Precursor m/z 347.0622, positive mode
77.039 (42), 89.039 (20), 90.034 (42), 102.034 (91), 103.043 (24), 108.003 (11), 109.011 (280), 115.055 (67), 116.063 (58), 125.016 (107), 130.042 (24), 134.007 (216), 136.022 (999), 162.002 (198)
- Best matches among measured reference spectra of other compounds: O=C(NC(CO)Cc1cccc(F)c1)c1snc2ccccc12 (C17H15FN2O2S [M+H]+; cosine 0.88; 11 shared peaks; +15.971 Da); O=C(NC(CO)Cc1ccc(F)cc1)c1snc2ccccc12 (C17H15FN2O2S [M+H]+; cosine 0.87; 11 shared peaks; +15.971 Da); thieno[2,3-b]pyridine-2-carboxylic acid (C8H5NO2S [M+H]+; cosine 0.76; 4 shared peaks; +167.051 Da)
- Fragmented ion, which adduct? [M+H]+
- MolecularFormula: C17H15ClN2O2S
- What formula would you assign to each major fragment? 162.002 C8H4NOS+; 136.022 C7H6NS+; 134.007 C7H4NS+; 116.063 C9H8+; 115.055 C9H7+
- Can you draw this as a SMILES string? O=C(NCC(CO)c1ccc(Cl)cc1)c1snc2ccccc12
- Which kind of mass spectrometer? Bruker timsTOF Pro 2
- CE: 60 eV
- Collision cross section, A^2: 178.2
